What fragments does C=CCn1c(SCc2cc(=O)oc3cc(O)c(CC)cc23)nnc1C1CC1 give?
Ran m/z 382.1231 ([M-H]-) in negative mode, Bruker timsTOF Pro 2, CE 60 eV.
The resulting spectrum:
- over 30%: 139.021; 159.045; 173.061; 174.067
- 5 to 30%: 145.068; 148.088; 158.035; 187.039; 201.056; 214.050
- up to 5%: 145.065; 146.038; 158.039; 180.060
Collision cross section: 185.9
